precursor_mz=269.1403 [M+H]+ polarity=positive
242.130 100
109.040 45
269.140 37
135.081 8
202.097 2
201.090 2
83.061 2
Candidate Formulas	C15H16N4O (+2.3 ppm), C13H21N2O2P (-3.9 ppm), C11H24O5S (-5.3 ppm), C11H22ClFN2O2 (-8.8 ppm); 17 CHNOPSFCl formulas within 10 ppm
Formula	C15H16N4O
Smiles	Cn1cc(C(=O)Nc2ccc(C(C)(C)C#N)cc2)cn1
Instrument	Bruker timsTOF Pro 2
Collision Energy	20 eV
Ccs	172.6
